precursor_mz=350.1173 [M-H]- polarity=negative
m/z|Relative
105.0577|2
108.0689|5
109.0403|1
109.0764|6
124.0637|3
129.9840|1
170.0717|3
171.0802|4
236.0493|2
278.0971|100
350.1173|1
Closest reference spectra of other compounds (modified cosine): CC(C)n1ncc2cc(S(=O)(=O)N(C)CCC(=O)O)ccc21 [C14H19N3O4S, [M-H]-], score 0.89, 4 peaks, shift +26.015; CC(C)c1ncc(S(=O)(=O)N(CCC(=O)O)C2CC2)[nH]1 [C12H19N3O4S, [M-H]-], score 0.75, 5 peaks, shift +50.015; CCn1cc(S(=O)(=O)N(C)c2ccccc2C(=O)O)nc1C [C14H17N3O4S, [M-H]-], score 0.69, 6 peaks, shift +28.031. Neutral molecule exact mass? 351.1253. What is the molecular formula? C16H21N3O4S. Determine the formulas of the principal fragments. 278.0971 C13H16N3O2S-; 109.0764 C6H9N2-; 108.0689 C6H8N2-. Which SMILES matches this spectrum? Cc1ccc(N(CCC(=O)O)S(=O)(=O)c2cn(C(C)C)cn2)cc1. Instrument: Bruker timsTOF Pro 2. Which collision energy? stepped 20/40/60 eV. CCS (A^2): 201.3.
